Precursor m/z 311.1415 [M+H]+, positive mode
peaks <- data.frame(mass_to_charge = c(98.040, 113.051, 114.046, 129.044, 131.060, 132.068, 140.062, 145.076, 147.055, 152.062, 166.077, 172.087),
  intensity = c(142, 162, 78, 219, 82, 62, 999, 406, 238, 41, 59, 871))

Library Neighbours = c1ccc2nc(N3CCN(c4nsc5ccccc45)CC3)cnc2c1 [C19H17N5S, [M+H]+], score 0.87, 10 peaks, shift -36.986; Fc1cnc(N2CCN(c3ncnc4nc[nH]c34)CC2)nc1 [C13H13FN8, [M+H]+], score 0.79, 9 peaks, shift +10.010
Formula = C16H15FN6
Precursor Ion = C16H16FN6+
Fragments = 172.087 C10H10N3+, 140.062 C6H7FN3+, 131.060 C8H7N2+, 129.044 C8H5N2+, 114.046 C4H5FN3+
Smiles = c1(F)cnc(N2CCN(c3cnc4ccccc4n3)CC2)nc1
Instrument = Orbitrap ID-X
Collision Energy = NCE 60
